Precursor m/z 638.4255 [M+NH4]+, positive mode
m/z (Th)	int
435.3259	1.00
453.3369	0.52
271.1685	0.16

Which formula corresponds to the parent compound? C35H56O9
Formula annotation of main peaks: 453.3369 C30H45O3+, 435.3259 C30H43O2+, 271.1685 C18H23O2+
Class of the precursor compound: Steroidal glycosides
Compound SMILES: CC(=CCCC(C)C1CC(O)C2(C)C3CCC4C(C)(C)C(OC5OCC(O)C(O)C5O)CCC45CC35CC(O)C12C)C(=O)O
MS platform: Orbitrap ID-X
Which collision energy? NCE 20
